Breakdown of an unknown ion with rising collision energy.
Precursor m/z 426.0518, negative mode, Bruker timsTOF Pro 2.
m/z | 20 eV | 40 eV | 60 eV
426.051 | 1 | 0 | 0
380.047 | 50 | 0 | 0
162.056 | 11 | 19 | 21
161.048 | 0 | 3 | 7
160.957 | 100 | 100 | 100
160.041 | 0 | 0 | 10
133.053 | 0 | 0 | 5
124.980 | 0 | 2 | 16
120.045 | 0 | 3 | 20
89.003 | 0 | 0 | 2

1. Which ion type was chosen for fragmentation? [M+HCOO]-
2. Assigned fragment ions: 380.047 C18H16Cl2NO4-; 162.056 C9H8NO2-; 160.957 C6H3Cl2O-; 124.980 C6H2ClO-; 120.045 C7H6NO-
3. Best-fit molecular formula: C18H17Cl2NO4
4. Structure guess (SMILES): O=C1CCc2ccc(OCC(O)COc3ccc(Cl)cc3Cl)cc2N1
